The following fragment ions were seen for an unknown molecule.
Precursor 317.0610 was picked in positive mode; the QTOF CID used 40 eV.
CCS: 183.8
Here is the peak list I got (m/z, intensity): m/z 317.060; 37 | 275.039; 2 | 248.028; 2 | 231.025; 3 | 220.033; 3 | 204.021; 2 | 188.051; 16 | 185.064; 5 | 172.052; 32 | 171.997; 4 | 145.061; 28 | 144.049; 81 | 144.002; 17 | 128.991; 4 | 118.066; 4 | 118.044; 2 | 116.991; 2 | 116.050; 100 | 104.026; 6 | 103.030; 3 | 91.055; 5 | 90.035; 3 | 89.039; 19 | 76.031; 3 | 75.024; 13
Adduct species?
[M+H]+
Annotated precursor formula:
C15H11ClFN4O+
Major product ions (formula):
231.025 C13H7ClFN+, 220.033 C12H8ClFN+, 185.064 C12H8FN+, 171.997 C7H4ClFNO+, 144.002 C6H4ClFN+, 128.991 C6H3ClF+
MolecularFormula:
C15H10ClFN4O
Index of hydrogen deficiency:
12
Elucidated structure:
C(=O)(Nc1cc(F)cc(Cl)c1)c1cccc(-n2ccnn2)c1
